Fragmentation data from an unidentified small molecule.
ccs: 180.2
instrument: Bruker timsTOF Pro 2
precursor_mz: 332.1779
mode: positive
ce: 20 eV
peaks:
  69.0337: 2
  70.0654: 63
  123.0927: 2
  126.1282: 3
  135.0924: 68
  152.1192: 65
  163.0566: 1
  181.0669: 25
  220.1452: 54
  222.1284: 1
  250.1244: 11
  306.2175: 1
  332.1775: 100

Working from [M+H]+: M = 332.1779 - 1.0073 = 331.1706 Da.
Tolerance 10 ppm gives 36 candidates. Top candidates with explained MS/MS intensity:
C15H23F2N3O3 -0.4 ppm, 100%
C11H22FN9S +1.0 ppm, 100%
C18H22FN3O2 +3.1 ppm, 100%
C10H21N9O4 -3.1 ppm, 100%
Fragment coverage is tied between C18H22FN3O2 and C10H21N9O4; the assignment is C18H22FN3O2 (+3.1 ppm, RDBE 9).
So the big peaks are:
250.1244 C14H17FNO2+, loss of C4H6N2
181.0669 C10H10FO2+, loss of C8H13N3
70.0654 C4H8N+, loss of C14H15FN2O2; pyrrolinium (proline/pyrrolidine immonium)
Observed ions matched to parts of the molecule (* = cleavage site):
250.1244 *C1CCCN1C(=O)CCCOc1ccccc1F
181.0669 *C(=O)CCCOc1ccccc1F
70.0654 *C1CCCN1*
Conclusion: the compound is Cn1cc(C2CCCN2C(=O)CCCOc2ccccc2F)cn1, formula C18H22FN3O2.
